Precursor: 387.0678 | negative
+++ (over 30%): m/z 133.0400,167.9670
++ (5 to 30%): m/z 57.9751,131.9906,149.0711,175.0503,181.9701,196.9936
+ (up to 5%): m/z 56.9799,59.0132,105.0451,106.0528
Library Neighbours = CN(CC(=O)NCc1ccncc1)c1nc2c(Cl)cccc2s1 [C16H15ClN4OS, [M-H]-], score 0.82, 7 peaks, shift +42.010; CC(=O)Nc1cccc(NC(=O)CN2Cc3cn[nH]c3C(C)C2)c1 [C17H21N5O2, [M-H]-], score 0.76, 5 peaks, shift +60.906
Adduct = [M-H]-
Formula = C18H17ClN4O2S
Smiles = n1c(N(C)CC(=O)Nc2ccc(NC(C)=O)cc2)sc2cccc(Cl)c12
Instrument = Orbitrap ID-X
Collision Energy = 60% (normalized)
